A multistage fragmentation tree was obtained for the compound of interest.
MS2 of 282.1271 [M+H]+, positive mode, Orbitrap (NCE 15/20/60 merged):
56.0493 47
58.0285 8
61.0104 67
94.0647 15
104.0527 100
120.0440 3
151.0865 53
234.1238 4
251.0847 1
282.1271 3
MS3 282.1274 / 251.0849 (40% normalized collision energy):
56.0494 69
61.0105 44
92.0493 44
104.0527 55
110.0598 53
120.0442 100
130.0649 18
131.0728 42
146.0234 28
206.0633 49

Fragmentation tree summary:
C13H20N3O2S+, minus CH5N gives C12H15N2O2S+
Q: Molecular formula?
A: C13H19N3O2S
Q: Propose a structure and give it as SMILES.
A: CNC(=O)c1cccc(NC(=O)C(N)CCSC)c1
